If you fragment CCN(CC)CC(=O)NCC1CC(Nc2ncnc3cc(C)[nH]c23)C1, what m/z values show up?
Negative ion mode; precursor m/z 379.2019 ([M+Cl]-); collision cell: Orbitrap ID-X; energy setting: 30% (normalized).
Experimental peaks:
(147.0671, 24) C7H7N4- / (213.1138, 18) C12H13N4- / (230.1411, 7) C12H16N5- / (343.2251, 100) C18H27N6O-
